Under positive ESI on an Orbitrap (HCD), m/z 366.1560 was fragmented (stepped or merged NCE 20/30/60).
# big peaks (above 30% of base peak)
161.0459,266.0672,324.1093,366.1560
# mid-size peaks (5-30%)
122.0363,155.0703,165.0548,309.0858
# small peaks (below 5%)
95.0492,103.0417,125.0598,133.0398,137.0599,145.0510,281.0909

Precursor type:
[M+H]+
Which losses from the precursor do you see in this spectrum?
C3H6 (propene) to 324.1093
Q: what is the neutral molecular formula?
C19H19N5O3
Tentative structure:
COc1cc(OC)cc(-c2nc(-c3ccc4nnn(C(C)C)c4c3)no2)c1
What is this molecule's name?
6-[5-(3,5-DIMETHOXYPHENYL)-1,2,4-OXADIAZOL-3-YL]-1-(PROPAN-2-YL)-1H-1,2,3-BENZOTRIAZOLE
